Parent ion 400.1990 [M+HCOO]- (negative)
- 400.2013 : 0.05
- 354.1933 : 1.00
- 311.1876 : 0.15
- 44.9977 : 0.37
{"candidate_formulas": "C19H25N5O2 (-0.1 ppm), C14H28F3N5S (-2.7 ppm), C16H26FN5O3 (-3.3 ppm), C18H29NO6 (+3.7 ppm); 16 CHNOPSFCl formulas within 5 ppm", "formula": "C19H25N5O2", "fragments": "354.1933 C19H24N5O2-, 311.1876 C18H23N4O-", "rdbe": "10", "smiles": "CC(C)(C)c1nn(-c2ccccc2)cc1C(=O)NC1CCN(C(N)=O)C1", "instrument": "Orbitrap ID-X", "collision_energy": "NCE 15%"}
